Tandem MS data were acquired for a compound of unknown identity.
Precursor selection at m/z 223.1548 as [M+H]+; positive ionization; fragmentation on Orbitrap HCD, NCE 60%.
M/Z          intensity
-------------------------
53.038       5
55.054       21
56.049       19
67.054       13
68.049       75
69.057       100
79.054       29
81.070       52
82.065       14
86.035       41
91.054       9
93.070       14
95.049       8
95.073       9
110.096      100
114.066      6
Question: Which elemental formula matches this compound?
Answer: C11H18N4O
Question: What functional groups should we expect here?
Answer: secondary amine; pyrrolidine
Question: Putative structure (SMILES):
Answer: CCn1c(C2NCCC2C2CC2)n[nH]c1=O
